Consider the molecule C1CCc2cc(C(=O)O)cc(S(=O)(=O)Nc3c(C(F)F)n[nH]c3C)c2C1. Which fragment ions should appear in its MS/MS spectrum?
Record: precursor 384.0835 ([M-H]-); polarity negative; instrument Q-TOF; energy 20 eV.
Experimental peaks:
strong (>30%): 364.0777
medium (5-30%): 239.0387 280.1092 344.0706
weak (<5%): 212.0712 232.0776 236.1193 296.1041 300.0806 384.0834
Ion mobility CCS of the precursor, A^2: 181.2
